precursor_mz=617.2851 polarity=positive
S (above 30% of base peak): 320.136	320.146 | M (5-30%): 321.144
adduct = [2M+Na]+
formula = C17H19N3O2
instrument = Bruker timsTOF Pro 2
collision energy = 20 eV
ccs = 256.5
